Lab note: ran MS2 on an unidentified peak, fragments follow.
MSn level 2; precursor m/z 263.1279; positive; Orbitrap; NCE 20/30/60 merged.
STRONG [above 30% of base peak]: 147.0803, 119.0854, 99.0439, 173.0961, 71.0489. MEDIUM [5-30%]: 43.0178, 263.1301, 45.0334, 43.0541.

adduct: [M+H-H2O]+
formula: C15H20O5
groups: ketone; alcohol; epoxide
smiles: C=C(CO)C12OC1C1(C)C(=CC2=O)C(O)C(O)CC1C
